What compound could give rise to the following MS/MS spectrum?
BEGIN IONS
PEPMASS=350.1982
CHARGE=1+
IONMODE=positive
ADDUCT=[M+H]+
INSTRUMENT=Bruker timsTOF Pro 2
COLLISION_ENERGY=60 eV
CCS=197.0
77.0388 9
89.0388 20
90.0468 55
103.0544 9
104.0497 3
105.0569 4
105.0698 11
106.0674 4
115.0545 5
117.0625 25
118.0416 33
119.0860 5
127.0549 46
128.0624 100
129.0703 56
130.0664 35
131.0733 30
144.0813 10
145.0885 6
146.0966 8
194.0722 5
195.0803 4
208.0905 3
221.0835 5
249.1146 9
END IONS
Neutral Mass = 349.1903
Precursor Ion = C20H24N5O+
Fragments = 249.1146 C15H13N4+, 144.0813 C10H10N+, 131.0733 C9H9N+, 130.0664 C9H8N+, 103.0544 C8H7+, 90.0468 C7H6+, 89.0388 C7H5+, 77.0388 C6H5+
Diagnostic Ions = 77.0388 = phenyl
Formula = C20H23N5O
Rdbe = 12
Groups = amide, aniline nitrogen, nitrile, benzene ring
Name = 4-{[(4-cyano-5,6-diethylpyridazin-3-yl)amino]methyl}-N-cyclopropylbenzamide
Smiles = CCc1nnc(NCc2ccc(C(=O)NC3CC3)cc2)c(C#N)c1CC
